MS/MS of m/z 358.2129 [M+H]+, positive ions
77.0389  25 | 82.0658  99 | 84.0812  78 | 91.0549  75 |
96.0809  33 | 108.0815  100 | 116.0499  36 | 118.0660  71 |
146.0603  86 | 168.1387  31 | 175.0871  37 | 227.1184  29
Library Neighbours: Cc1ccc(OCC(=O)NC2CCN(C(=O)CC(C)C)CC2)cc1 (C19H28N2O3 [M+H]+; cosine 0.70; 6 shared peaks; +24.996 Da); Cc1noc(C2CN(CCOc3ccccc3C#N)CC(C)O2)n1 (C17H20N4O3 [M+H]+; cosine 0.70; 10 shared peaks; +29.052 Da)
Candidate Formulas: C20H27N3O3 (+1.1 ppm), C15H30F3N3OS (-1.5 ppm), C10H28FN9O2S (-4.1 ppm), C14H29F2N3O5 (-5.3 ppm); 40 CHNOPSFCl formulas within 10 ppm
Formula: C20H27N3O3
Fragments: 146.0603 C9H8NO+; 108.0815 C7H10N+; 91.0549 C7H7+; 84.0812 C5H10N+; 82.0658 C5H8N+
Smiles: N#Cc1cccc(OCCN2CCC(CC3OCCC3C(N)=O)CC2)c1
Instrument: Bruker timsTOF Pro 2
Collision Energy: 60 eV
Ccs: 185.2
